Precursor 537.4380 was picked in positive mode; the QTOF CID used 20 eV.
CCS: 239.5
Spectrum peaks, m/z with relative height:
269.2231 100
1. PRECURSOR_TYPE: [2M+H]+
2. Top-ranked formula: C15H28N2O2
3. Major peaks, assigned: 269.2231 C15H29N2O2+
